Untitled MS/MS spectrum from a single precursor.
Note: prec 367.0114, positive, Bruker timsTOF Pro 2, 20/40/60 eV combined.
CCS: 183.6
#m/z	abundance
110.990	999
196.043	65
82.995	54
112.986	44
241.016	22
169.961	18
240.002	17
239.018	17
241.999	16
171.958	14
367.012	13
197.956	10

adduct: [M+H]+
formula: C15H15BrN2O2S
groups: amide, benzene ring, thiophene, aryl bromide
smiles: O=C(CCCNC(=O)c1ccsc1)Nc1ccc(Br)cc1
